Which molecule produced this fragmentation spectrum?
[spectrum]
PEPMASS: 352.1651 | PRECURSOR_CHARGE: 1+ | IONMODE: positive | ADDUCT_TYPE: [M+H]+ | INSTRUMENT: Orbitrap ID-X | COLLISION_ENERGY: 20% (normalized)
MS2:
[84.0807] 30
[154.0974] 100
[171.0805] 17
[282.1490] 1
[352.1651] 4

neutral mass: 351.1583
formula: C20H21N3O3
rdbe: 12
smiles: COc1ccc2cccc(CC(=O)N3CCCCC3c3ncon3)c2c1
name: 2-(7-methoxynaphthalen-1-yl)-1-[2-(1,2,4-oxadiazol-3-yl)piperidin-1-yl]ethan-1-one
